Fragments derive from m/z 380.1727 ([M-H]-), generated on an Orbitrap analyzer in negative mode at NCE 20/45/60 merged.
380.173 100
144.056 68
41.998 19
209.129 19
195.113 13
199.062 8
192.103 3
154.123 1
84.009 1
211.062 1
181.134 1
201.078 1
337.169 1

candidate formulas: C20H23N5O3 (-0.3 ppm), C19H31Cl2F2N (-0.5 ppm), C15H24ClN9O (+1.9 ppm), C9H26ClF2N9O3 (-4.0 ppm), C17H30ClF2N3S (-4.5 ppm); 29 CHNOPSFCl formulas within 5 ppm
formula: C20H23N5O3
rdbe: 12
smiles: CC1CC(C)CC2(C1)NC(=O)N(CC(=O)Nc1ccc3nccnc3c1)C2=O
